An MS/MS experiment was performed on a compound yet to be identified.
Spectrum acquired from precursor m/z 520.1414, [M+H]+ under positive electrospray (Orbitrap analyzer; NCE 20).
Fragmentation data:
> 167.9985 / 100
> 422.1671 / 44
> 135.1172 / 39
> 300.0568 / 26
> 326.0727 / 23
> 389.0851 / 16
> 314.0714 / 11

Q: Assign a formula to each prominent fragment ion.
314.0714 C15H18Cl2NO2+; 167.9985 C5H8Cl2NO+; 135.1172 C10H15+
Q: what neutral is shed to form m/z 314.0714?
C8H15O4P
Empirical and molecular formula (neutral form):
C23H32Cl2NO6P
Substructure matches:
phosphate; carbamate; benzene ring; steroid-type tetracycle
Top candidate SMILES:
CC12CCC3c4ccc(OC(=O)N(CCCl)CCCl)cc4CCC3C1CCC2OP(=O)(O)O
Which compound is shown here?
Estramustine phosphate
